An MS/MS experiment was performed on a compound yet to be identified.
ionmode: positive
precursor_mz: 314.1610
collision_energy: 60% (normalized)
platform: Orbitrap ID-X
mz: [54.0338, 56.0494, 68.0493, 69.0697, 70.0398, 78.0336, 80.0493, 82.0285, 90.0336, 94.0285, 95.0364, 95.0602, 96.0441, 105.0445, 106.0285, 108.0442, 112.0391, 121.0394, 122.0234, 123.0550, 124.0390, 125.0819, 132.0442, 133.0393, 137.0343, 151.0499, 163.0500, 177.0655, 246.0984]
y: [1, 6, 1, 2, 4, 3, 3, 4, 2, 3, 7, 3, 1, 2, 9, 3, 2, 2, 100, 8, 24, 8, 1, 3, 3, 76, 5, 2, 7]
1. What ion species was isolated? [M+H]+
2. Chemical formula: C16H19N5O2
3. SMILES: N1(C(=O)c2ccc(OC3CCCC3)nc2)CC(n2nccn2)C1
